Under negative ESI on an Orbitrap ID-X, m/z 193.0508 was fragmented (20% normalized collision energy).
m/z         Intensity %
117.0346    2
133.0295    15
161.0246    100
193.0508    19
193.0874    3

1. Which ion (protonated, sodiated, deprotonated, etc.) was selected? [M-H]-
2. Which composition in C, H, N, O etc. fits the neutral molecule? C10H10O4
3. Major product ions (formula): 161.0246 C9H5O3-, 133.0295 C8H5O2-
4. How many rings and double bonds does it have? 6
5. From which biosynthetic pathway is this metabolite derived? Shikimates and Phenylpropanoids / Phenylpropanoids (C6-C3) / Cinnamic acids and derivatives
6. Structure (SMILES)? COC(=O)C=Cc1cc(O)ccc1O
7. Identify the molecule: Methyl 2,5-dihydroxycinnamate
